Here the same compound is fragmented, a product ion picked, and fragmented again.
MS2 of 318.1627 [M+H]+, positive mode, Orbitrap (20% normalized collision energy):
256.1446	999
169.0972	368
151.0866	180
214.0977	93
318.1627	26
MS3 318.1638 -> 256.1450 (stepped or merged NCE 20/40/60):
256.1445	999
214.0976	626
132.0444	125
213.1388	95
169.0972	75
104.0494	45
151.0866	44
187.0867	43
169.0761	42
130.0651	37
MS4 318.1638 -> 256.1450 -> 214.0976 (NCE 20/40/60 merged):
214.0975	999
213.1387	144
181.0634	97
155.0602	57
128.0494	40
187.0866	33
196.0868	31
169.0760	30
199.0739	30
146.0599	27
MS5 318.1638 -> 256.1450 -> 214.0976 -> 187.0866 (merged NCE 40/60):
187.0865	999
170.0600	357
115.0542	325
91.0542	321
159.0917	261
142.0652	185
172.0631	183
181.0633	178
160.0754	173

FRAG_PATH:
C17H24N3OS+ -(C2H6S)-> C15H18N3O+ -(C3H6)-> C12H12N3O+ -(CHN)-> C11H11N2O+
FORMULA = C17H23N3OS
SMILES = CCSCc1cccc(NC(=O)c2cc(C(C)C)n(C)n2)c1
